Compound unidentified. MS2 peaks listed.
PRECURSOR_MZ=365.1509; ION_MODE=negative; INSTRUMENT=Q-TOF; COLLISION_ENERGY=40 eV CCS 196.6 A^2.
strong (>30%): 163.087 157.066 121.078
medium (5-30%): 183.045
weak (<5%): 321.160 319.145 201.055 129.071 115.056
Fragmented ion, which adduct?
[M-H]-
Which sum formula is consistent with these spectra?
C21H22N2O4
Canonical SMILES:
CC(=O)N(C)c1cccc(NC(=O)CC2(C(=O)O)Cc3ccccc3C2)c1
